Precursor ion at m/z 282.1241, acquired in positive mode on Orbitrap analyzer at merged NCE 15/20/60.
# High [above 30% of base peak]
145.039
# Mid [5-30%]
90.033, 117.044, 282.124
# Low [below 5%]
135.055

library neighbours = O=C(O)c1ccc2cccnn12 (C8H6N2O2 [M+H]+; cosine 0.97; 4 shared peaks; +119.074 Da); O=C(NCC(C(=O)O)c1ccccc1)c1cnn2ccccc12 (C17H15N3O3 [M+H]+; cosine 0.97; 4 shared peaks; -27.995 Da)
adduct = [M+H]+
candidate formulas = C9H15N9S (-1.0 ppm), C16H15N3O2 (+1.4 ppm), C13H16FN3O3 (-2.7 ppm); 12 CHNOPSFCl formulas within 5 ppm
formula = C16H15N3O2
groups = amide; methoxy; benzene ring; pyridine; pyrazole
smiles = COc1cc(C)ccc1NC(=O)c1cnn2ccccc12
